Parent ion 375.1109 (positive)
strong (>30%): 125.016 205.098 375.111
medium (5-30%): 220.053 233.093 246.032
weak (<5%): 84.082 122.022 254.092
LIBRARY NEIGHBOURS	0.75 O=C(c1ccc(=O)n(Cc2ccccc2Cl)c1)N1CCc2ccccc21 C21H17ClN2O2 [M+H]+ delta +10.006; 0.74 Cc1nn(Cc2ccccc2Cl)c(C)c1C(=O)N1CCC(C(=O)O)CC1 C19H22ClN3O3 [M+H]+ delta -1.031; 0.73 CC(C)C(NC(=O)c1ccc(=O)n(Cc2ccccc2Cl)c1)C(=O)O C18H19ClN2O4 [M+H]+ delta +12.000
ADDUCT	[M+H]+
CANDIDATE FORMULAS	C19H19ClN2O4 (+0.8 ppm), C11H20ClF5N2O4 (+1.2 ppm), C12H24ClFN4O2S2 (+6.1 ppm), C11H20ClFN4O7 (+8.5 ppm), C15H29Cl2O2PS (+8.9 ppm); 142 CHNOPSFCl formulas within 10 ppm
FORMULA	C19H19ClN2O4
PRECURSOR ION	C19H20ClN2O4+
FRAGMENTS	246.032 C13H9ClNO2+, 220.053 C12H11ClNO+, 205.098 C11H13N2O2+, 125.016 C7H6Cl+, 84.082 C5H10N+
SMILES	O=C(NC1(C(=O)O)CCCC1)c1ccc(=O)n(Cc2ccccc2Cl)c1
NAME	1-{1-[(2-chlorophenyl)methyl]-6-oxo-1,6-dihydropyridine-3-amido}cyclopentane-1-carboxylic acid
INSTRUMENT	Bruker timsTOF Pro 2
COLLISION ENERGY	20 eV
CCS	188.6
